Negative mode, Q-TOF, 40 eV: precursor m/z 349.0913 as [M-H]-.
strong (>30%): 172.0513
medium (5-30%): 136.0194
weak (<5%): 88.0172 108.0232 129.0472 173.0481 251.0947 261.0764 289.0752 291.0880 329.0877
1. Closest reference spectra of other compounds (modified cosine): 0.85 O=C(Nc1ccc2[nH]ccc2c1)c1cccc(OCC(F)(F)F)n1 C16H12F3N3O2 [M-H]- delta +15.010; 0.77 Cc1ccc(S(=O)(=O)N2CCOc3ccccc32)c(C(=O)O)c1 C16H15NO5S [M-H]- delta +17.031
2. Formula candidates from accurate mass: C16H13F3N4O2 (-1.4 ppm), C11H16F6N4S (-4.0 ppm), C10H19Cl2F3N6 (-4.2 ppm), C16H16F2N4OS (-7.7 ppm), C17H20ClN2O2P (+10.0 ppm); 110 CHNOPSFCl formulas within 10 ppm
3. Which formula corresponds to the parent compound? C16H13F3N4O2
4. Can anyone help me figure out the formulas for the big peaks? 172.0513 C9H6N3O-
5. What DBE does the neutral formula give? 11
6. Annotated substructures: amide, benzene ring, pyridine, pyrazole, trifluoromethyl
7. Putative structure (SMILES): Cc1cc2cn[nH]c2cc1NC(=O)c1cccc(OCC(F)(F)F)n1
